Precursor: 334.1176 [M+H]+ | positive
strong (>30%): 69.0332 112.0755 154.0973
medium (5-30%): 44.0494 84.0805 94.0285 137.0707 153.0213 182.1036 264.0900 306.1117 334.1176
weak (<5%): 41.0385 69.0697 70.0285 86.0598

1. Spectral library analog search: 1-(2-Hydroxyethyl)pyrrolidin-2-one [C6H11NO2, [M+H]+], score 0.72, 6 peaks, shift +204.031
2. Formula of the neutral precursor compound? C14H16ClN7O
3. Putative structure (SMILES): O=C(CCCn1cnnn1)NCCn1cnc2cc(Cl)ccc21
4. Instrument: Orbitrap ID-X
5. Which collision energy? stepped or merged NCE 20/30/60
